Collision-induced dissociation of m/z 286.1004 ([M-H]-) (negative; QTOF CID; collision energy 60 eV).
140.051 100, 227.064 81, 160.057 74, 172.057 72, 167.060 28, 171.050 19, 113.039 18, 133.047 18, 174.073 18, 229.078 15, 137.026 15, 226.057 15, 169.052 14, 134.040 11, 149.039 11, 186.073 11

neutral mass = 287.1070
formula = C15H14FN3O2
precursor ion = C15H13FN3O2-
groups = amide; benzene ring; pyrimidine; aryl fluoride
smiles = CNC(=O)c1cnc(C=Cc2ccc(C)c(F)c2)[nH]c1=O
